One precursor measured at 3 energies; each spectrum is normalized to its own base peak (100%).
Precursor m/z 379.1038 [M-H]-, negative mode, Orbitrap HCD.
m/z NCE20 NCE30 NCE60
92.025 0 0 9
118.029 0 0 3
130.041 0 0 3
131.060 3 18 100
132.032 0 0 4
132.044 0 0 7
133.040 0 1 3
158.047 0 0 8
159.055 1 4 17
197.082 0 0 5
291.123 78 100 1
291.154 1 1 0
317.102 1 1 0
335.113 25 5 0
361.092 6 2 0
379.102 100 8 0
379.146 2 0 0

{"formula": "C19H16N4O5", "smiles": "c1c(Nc2ccnc(Nc3ccc(CC(=O)O)cc3)n2)ccc(O)c1C(=O)O", "name": "5-))2-)4-(Carboxymethyl)anilino(pyrimidin-4-yl(amino(-2-hydroxybenzoic acid"}
